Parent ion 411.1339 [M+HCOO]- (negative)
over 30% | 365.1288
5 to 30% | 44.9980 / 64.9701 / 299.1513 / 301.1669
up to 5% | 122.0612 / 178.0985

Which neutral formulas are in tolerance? C13H26ClF3N2O2S (+0.4 ppm), C16H22N4O4S (-1.3 ppm), C9H16F6N8O (+1.6 ppm), C18H29Cl2FS (+1.6 ppm); 48 CHNOPSFCl formulas within 5 ppm. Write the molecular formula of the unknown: C16H22N4O4S. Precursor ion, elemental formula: C17H23N4O6S-. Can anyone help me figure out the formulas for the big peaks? 365.1288 C16H21N4O4S-; 301.1669 C16H21N4O2-; 299.1513 C16H19N4O2-. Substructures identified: amide, sulfone, pyridine. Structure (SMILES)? c1(NC(C)C)ccc(C(=O)N2CC3(C2)C(C(N)=O)CCS3(=O)=O)cn1. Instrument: Orbitrap ID-X. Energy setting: 15% (normalized).
